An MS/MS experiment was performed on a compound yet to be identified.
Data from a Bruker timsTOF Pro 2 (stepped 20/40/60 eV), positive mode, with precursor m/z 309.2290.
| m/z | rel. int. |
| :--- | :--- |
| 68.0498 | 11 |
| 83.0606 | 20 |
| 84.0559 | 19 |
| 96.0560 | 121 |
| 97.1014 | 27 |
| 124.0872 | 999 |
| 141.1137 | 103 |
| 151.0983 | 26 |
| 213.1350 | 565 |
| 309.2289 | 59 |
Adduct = [M+H]+
Neutral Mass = 308.2212
Precursor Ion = C16H29N4O2+
Fragments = 213.1350 C9H17N4O2+, 141.1137 C6H13N4+, 124.0872 C6H10N3+, 96.0560 C4H6N3+
Formula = C16H28N4O2
Rdbe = 5
Groups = amide
Smiles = CCC(NC(=O)C(C)OC1CCCCCC1)c1nc(C)n[nH]1
